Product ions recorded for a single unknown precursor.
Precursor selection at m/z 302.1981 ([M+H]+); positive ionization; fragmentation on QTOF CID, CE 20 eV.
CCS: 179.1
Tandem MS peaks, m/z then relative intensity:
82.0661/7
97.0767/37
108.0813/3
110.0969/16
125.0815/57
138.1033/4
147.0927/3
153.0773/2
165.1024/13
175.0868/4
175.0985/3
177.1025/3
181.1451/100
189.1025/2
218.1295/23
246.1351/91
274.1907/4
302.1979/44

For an [M+H]+ ion, the uncharged species has mass 302.1981 - 1.0073 = 301.1908 Da.
10 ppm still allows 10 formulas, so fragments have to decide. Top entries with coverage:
C16H23N5O +1.9 ppm, 100%
C13H24FN5O2 -1.9 ppm, 64%
C14H28N3O2P -3.6 ppm, 73%
C13H27N5OS -9.3 ppm, 64%
The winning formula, C16H23N5O, shows a +1.9 ppm deviation and RDBE 8.
MS2 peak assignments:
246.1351 C12H16N5O+, loss of butene (C4H8)
181.1451 C9H17N4+, loss of C7H7NO
177.1025 C10H13N2O+, loss of C6H11N3
175.0868 C10H11N2O+, loss of C6H13N3
165.1024 C9H13N2O+, loss of C7H11N3
138.1033 C7H12N3+, loss of C9H12N2O
125.0815 C5H9N4+, loss of C11H15NO
Substructures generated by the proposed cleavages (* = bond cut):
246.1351 *n1cc(CN(C)CC(=O)Nc2ccccc2)nn1
181.1451 *CN(C)Cc1cn(C(C)(C)C)nn1
177.1025 *CN(C)CC(=O)Nc1ccccc1
175.0868 *CN(C)CC(=O)Nc1ccccc1
This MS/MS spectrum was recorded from CN(CC(=O)Nc1ccccc1)Cc1cn(C(C)(C)C)nn1, which has the formula C16H23N5O.
